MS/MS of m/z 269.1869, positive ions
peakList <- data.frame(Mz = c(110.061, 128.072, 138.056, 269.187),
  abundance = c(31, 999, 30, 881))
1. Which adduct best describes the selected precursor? [M+H]+
2. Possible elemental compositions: C11H25FN2O4 (-0.8 ppm), C7H24N8OS (+0.9 ppm), C14H24N2O3 (+3.5 ppm); 9 CHNOPSFCl formulas within 10 ppm
3. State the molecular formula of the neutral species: C14H24N2O3
4. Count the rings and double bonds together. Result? 4
5. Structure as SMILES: CC1CCC(NC(=O)CN2CCC(C(=O)O)C2)CC1
6. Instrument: Bruker timsTOF Pro 2
7. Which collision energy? 20 eV
8. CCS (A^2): 171.9
